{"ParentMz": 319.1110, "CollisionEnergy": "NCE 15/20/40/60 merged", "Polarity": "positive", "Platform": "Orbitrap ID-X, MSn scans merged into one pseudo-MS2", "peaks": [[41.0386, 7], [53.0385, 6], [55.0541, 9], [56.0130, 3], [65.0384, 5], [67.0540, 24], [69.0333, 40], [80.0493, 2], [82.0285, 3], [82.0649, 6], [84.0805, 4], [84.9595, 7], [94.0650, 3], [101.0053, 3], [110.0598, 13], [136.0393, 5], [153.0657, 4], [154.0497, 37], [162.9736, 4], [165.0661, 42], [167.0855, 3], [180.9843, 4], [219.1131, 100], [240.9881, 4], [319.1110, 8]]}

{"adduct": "[M+H]+", "candidate_formulas": "C16H18N2O3S (-0.3 ppm), C24H14O (-2.3 ppm), C9H24ClN4O2PS (-2.8 ppm), C18H19ClO3 (+4.6 ppm); 33 CHNOPSFCl formulas within 5 ppm", "formula": "C16H18N2O3S", "groups": "amide; piperidine; thiophene", "smiles": "O=C(c1cc(C2CC2)on1)N1CCC(Oc2ccsc2)CC1"}
